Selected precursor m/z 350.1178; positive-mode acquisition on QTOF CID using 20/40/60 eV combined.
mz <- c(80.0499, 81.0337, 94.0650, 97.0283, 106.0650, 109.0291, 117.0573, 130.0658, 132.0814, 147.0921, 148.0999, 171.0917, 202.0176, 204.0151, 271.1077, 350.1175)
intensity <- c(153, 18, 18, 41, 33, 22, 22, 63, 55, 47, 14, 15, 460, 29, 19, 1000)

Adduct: [M+H]+
Formula: C16H19N3O4S
Smiles: CNS(=O)(=O)c1cc(C(=O)N2CCCC2c2ccncc2)c(C)o1
